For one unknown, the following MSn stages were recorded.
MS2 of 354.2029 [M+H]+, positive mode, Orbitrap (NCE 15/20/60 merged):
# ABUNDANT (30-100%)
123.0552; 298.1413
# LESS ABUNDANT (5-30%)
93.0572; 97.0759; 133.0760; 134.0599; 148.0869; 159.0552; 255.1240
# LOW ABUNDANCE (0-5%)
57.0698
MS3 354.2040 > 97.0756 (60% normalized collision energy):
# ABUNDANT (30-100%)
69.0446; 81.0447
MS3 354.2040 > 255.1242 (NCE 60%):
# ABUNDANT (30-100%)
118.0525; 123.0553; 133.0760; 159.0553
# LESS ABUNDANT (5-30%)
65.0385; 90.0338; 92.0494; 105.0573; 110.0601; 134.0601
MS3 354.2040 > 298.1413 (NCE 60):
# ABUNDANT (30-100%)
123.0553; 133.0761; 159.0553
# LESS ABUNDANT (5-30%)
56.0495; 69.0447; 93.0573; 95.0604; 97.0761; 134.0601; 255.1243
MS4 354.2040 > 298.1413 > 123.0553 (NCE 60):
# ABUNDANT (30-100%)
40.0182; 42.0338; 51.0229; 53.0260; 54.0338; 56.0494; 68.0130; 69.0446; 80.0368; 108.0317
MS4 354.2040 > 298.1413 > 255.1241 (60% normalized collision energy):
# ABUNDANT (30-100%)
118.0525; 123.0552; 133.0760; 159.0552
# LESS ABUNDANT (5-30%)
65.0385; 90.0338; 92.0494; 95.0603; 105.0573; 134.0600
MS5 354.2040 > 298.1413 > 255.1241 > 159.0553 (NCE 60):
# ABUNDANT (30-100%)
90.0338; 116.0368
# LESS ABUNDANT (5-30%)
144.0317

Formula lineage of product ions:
C18H24N7O+ -(C13H15N5O)-> C5H9N2+
C18H24N7O+ -(C4H8)-> C14H16N7O+ -(C8H9N5)-> C6H7N2O+
1. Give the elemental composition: C18H23N7O
2. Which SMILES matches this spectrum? n1nc(-c2cccc(NC(=O)c3cnn(C(C)(C)C)c3CC)c2)n(C)n1
